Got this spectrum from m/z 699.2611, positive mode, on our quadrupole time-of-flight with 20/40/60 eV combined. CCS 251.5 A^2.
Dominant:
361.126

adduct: [2M+Na]+
neutral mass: 338.1354
formula: C16H17F3N4O
precursor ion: C32H34F6N8NaO2+
